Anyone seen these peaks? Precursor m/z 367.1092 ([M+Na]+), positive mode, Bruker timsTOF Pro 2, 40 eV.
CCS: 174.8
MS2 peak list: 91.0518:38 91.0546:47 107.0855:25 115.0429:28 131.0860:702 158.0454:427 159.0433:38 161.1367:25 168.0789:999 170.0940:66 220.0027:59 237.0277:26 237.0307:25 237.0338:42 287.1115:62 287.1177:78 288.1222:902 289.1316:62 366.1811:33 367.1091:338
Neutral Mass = 344.1195
Formula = C18H20N2O3S
Rdbe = 10
Groups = amide, aniline nitrogen, sulfonamide, benzene ring
Smiles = CS(=O)(=O)Nc1ccccc1C(=O)NC1CCCc2ccccc21
